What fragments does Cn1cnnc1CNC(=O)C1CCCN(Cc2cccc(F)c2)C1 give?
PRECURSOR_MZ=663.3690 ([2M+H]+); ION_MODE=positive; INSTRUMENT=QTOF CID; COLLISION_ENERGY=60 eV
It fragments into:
strong (>30%): 99.069 153.114
medium (5-30%): 154.112 192.119 220.112
